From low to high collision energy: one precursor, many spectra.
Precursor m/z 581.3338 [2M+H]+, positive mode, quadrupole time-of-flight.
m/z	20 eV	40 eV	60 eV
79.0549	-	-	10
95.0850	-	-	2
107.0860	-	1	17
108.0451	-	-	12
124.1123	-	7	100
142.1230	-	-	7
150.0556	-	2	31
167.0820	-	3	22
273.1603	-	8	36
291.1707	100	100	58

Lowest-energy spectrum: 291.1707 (C16H23N2O3+) on top. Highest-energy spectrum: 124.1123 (C8H14N+) on top.
Q: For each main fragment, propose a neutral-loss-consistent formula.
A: 291.1707 C16H23N2O3+; 273.1603 C16H21N2O2+; 167.0820 C8H11N2O2+; 150.0556 C8H8NO2+; 124.1123 C8H14N+; 108.0451 C6H6NO+; 107.0860 C8H11+
Q: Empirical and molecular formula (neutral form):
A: C16H22N2O3
Q: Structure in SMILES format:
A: O=C(CCc1ccc(=O)[nH]c1)N1CCC(O)C12CCCC2
